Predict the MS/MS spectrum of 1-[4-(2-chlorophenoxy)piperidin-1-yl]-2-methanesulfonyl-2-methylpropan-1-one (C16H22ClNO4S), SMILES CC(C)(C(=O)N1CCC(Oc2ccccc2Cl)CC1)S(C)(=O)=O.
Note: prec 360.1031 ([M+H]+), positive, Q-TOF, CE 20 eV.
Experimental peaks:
MZ	Relative intensity	annotation
232.101	100.0	C10H18NO3S+
178.054	77.8	C6H12NO3S+
166.054	47.0	C5H12NO3S+
360.104	37.4	C16H23ClNO4S+
280.110	21.5	C15H19ClNO2+
252.115	19.3	C14H19ClNO+
281.117	18.8
67.054	17.8	C5H7+
152.107	15.5	C9H14NO+
153.115	15.2	C9H15NO+
210.068	11.5	C11H13ClNO+
149.027	10.3	C5H9O3S+
282.111	9.6
CCS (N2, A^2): 179.8
